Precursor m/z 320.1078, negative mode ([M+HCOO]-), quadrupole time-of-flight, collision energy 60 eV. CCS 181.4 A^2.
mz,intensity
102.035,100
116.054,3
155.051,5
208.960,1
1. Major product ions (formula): 116.054 C5H10NS-; 102.035 C7H4N-
2. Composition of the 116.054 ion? C5H10NS-
3. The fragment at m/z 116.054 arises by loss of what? C10H8N2O3
4. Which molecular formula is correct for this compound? C14H17N3OS
5. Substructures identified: nitrile; urea; thioether; benzene ring
6. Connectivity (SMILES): N#Cc1cccc(CNC(=O)NC2CCCSC2)c1
